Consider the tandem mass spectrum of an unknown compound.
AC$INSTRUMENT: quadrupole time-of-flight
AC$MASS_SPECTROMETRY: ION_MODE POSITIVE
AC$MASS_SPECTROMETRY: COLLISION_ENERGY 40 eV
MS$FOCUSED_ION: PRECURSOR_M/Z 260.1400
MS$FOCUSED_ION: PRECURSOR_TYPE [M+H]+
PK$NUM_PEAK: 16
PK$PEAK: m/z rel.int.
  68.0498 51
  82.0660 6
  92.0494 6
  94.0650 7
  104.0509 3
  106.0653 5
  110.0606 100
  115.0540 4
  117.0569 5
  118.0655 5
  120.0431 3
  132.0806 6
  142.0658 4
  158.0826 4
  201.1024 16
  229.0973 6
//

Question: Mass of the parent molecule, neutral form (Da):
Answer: 259.1321
Question: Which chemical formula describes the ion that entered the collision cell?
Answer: C14H18N3O2+
Question: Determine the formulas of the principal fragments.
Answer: 201.1024 C12H13N2O+; 110.0606 C6H8NO+; 68.0498 C4H6N+
Question: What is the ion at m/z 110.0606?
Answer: C6H8NO+
Question: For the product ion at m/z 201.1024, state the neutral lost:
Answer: C2H5NO
Question: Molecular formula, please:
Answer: C14H17N3O2
Question: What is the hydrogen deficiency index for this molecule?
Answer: 8
Question: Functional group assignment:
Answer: amide; aniline nitrogen; benzene ring
Question: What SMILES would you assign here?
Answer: N(Cc1c(C)noc1C)c1cccc(C(=O)NC)c1
